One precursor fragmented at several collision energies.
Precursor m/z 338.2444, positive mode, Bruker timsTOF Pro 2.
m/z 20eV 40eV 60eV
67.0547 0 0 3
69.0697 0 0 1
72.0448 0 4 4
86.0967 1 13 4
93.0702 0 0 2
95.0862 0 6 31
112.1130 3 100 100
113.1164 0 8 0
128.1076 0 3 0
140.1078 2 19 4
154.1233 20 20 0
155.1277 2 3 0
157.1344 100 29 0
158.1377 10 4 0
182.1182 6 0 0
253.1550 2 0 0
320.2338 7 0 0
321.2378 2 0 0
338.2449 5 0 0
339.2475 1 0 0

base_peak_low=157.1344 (C8H17N2O+); base_peak_high=112.1130 (C7H14N+)
Which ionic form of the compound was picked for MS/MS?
[M+H]+
Which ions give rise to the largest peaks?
157.1344 C8H17N2O+, 154.1233 C9H16NO+, 140.1078 C8H14NO+, 112.1130 C7H14N+, 95.0862 C7H11+, 86.0967 C5H12N+
What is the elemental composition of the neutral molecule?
C18H31N3O3
Output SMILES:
CC(=O)NC1(C(=O)NCCC(=O)NC2CCCC2)CCC(C)CC1
Structure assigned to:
N-cyclopentyl-3-[(1-acetamido-4-methylcyclohexyl)formamido]propanamide
